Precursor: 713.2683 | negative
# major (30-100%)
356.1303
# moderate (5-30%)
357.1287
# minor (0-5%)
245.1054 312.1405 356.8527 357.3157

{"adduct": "[2M-H]-", "neutral_mass": "357.1376", "formula": "C20H20FNO4", "fragments": "356.1303 C20H19FNO4-", "rdbe": "11", "groups": "carboxylic acid, amide, benzene ring, piperidine, aryl fluoride", "name": "1-{3-[(3-fluorophenoxy)methyl]benzoyl}piperidine-4-carboxylic acid", "smiles": "C(Oc1cccc(F)c1)c1cccc(C(=O)N2CCC(C(=O)O)CC2)c1", "instrument": "Bruker timsTOF Pro 2", "collision_energy": "40 eV", "ccs": "261.3"}
